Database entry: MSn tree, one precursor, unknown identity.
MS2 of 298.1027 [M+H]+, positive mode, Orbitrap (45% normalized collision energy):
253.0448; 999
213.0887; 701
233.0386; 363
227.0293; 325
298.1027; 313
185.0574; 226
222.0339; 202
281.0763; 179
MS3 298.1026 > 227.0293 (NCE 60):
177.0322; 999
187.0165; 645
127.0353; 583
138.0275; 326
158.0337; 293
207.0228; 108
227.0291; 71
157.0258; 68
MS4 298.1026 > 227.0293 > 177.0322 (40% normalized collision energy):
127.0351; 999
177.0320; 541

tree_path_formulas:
C13H14F6N+ -(C4H9N)-> C9H5F6+ -(CF2)-> C8H5F4+
{"formula": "C13H13F6N", "smiles": "FC(F)(F)c1cc(C2CCCCN2)cc(C(F)(F)F)c1"}
